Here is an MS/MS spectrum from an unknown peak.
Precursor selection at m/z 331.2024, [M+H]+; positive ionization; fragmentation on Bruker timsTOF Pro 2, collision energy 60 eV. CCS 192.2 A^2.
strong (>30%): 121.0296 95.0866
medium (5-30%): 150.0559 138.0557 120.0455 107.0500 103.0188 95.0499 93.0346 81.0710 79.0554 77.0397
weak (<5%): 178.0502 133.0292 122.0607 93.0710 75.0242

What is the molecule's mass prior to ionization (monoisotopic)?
330.1943
Interpreted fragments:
121.0296 C7H5O2+; 107.0500 C7H7O+; 103.0188 C7H3O+; 95.0866 C7H11+; 81.0710 C6H9+
Composition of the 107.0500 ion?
C7H7O+
Which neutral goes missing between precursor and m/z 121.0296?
C12H22N2O
Q: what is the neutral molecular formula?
C19H26N2O3
What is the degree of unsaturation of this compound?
8
Which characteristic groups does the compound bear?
amide; benzene ring
What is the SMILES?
C1(NC(=O)c2ccc(OCC(N)=O)cc2)CCC2CCCCC2C1
